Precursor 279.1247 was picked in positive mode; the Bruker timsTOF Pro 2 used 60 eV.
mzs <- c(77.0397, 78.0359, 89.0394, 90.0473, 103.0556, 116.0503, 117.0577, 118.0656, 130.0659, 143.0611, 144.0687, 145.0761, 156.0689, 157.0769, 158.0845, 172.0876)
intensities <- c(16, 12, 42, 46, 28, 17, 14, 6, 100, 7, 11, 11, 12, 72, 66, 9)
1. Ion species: [M+H]+
2. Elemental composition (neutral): C16H14N4O
3. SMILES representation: O=C(NCc1ccc(-n2ccnc2)cc1)c1cccnc1
